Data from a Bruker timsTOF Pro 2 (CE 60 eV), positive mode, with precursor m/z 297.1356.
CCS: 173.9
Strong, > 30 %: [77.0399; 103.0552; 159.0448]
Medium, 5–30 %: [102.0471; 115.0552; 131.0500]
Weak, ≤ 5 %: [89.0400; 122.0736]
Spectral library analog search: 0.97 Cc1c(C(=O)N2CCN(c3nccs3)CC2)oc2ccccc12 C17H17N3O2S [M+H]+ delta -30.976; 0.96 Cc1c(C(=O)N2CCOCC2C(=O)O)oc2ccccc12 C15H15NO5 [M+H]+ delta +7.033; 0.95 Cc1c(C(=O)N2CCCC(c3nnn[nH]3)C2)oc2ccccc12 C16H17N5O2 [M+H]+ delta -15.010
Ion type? [M+H]+
Formulas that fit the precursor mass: C16H16N4O2 (+3.4 ppm), C8H20N6O4S (+5.6 ppm), C11H16F4N4O (+7.8 ppm), C13H22F2O3S (+8.6 ppm); 29 CHNOPSFCl formulas within 10 ppm
Which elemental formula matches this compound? C16H16N4O2
Can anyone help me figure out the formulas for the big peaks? 159.0448 C10H7O2+, 103.0552 C8H7+, 77.0399 C6H5+
Proposed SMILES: Cc1c(C(=O)NCc2nncn2C2CC2)oc2ccccc12
